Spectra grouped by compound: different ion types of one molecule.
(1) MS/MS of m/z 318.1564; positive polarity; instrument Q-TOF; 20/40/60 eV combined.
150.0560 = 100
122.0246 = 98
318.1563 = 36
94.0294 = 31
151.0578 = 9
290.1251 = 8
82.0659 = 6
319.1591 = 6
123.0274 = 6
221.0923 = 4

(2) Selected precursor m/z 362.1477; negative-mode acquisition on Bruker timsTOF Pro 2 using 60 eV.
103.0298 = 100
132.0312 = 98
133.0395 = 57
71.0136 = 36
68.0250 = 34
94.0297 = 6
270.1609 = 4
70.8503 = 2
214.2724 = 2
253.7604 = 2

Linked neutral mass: 317.1491 from 318.1564 as [M+H]+; 317.1495 from 362.1477 as [M+HCOO]-
Formula: C15H19N5O3
Fragments: from the [M+HCOO]- precursor, 133.0395 C7H5N2O-; 103.0298 C6H3N2-; 94.0297 C5H4NO-; 68.0250 C2H2N3-
Smiles: O(CC)c1ncccc1C(=O)N1CCC(O)(Cn2ccnn2)C1
Name: 1-(2-ethoxypyridine-3-carbonyl)-3-[(1H-1,2,3-triazol-1-yl)methyl]pyrrolidin-3-ol
